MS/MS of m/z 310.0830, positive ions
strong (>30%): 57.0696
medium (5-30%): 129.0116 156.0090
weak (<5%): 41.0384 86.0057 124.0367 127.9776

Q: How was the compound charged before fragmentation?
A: [M+H]+
Q: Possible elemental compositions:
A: C11H14F3N3O2S (-0.5 ppm), C16H17ClFNS (+1.0 ppm), C17H7N7 (-1.8 ppm), C14H13F2N3OS (+3.2 ppm); 25 CHNOPSFCl formulas within 5 ppm
Q: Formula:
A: C11H14F3N3O2S
Q: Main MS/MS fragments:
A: 129.0116 C4H5N2OS+, 57.0696 C4H9+, 41.0384 C3H5+
Q: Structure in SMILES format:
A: CC(C)(C)C(=O)NC1(C(F)(F)F)N=C2SCCN2C1=O
Q: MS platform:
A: Orbitrap ID-X
Q: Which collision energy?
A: NCE 60%
